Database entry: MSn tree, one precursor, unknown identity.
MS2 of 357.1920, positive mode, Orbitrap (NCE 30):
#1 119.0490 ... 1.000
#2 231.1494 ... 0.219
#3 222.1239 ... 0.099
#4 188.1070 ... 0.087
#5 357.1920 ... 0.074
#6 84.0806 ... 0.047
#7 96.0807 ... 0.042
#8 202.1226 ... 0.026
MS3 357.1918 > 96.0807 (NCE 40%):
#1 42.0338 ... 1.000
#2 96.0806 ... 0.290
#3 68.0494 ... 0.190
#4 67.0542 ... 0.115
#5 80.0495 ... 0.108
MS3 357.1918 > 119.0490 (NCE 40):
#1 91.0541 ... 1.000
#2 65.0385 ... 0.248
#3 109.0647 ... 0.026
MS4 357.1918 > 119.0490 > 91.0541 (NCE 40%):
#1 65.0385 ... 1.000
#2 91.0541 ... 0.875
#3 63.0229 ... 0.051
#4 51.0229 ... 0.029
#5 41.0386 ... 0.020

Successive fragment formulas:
C19H25N4O3+ -(C13H15N3O3)-> C6H10N+
C19H25N4O3+ -(C11H18N4O2)-> C8H7O+ -(CO)-> C7H7+
ADDUCT	[M+H]+
FORMULA	C19H24N4O3
NAME	2-methyl-N-(1-{[(5-methyl-1,2-oxazol-3-yl)carbamoyl]methyl}piperidin-4-yl)benzamide
SMILES	Cc1cc(NC(=O)CN2CCC(NC(=O)c3ccccc3C)CC2)no1
